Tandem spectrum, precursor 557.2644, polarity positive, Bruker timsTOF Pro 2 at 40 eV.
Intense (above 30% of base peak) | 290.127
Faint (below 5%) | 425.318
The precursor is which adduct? [2M+Na]+. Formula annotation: C16H17N3O. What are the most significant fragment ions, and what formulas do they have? 290.127 C16H17N3NaO+. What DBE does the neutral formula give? 10.
